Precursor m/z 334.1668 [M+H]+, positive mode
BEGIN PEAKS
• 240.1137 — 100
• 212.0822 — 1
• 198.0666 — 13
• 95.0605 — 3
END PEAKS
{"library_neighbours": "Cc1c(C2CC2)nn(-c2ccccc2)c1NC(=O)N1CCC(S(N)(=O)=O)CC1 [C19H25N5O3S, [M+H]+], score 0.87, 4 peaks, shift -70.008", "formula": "C19H19N5O", "precursor_ion": "C19H20N5O+", "rdbe": "13", "smiles": "Cc1ccc(C(=O)Nc2ccccc2-c2ncc3n2CCCC3)nn1", "name": "N-(2-{5H,6H,7H,8H-imidazo[1,5-a]pyridin-3-yl}phenyl)-6-methylpyridazine-3-carboxamide", "instrument": "Bruker timsTOF Pro 2", "collision_energy": "40 eV", "ccs": "181.0"}
